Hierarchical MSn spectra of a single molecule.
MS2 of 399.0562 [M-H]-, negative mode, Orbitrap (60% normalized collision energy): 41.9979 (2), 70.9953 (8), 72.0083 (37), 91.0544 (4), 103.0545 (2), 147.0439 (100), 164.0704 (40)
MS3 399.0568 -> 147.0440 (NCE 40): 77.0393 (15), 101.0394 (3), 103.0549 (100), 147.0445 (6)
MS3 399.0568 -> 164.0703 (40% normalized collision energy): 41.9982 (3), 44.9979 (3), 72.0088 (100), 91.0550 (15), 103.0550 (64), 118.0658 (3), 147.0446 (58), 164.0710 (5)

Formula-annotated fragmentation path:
C20H16ClN2O3S- -(C11H9ClN2OS)-> C9H7O2-
Anyone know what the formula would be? C20H17ClN2O3S
What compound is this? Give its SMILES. N(C(=O)Cc1csc(-c2ccc(Cl)cc2)n1)C(Cc1ccccc1)C(=O)O
